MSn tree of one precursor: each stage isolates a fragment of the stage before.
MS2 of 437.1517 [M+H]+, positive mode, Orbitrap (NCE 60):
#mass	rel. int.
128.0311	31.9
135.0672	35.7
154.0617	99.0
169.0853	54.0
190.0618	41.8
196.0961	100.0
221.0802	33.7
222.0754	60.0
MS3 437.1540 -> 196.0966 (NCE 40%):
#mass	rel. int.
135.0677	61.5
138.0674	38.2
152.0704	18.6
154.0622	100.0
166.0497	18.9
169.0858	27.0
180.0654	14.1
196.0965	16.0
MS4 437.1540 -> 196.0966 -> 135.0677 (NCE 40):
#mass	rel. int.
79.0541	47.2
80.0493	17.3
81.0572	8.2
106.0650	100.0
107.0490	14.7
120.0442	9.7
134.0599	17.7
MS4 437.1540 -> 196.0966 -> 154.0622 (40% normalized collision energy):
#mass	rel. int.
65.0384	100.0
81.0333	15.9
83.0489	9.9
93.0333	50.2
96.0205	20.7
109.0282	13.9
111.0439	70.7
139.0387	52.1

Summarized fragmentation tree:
C18H24F3N2O7+ -(C8H10F3NO4)-> C10H14NO3+ -(C2H5O2)-> C8H9NO+
C18H24F3N2O7+ -(C8H10F3NO4)-> C10H14NO3+ -(C2H4N)-> C8H10O3+
Q: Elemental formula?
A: C18H23F3N2O7
Q: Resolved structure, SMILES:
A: CCOC(=O)C1C(c2cc(OC)c(OC)c(OC)c2)NC(=O)N(C)C1(O)C(F)(F)F
